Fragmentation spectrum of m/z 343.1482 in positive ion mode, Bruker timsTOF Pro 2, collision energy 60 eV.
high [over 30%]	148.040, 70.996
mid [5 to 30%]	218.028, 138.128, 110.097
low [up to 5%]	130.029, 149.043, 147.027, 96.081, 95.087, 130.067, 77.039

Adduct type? [M+H]+. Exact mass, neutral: 342.1402. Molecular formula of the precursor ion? C19H23N2O2S+. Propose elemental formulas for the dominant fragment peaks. 218.028 C11H8NO2S+; 138.128 C9H16N+; 110.097 C7H12N+. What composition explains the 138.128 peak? C9H16N+. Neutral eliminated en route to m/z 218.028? C8H15N. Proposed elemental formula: C19H22N2O2S. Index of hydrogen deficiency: 10. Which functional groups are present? carboxylic acid, tertiary amine, benzene ring, thiazole. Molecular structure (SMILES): O=C(O)c1ccc(-c2nc(CN3CCCC4(CC3)CC4)cs2)cc1.
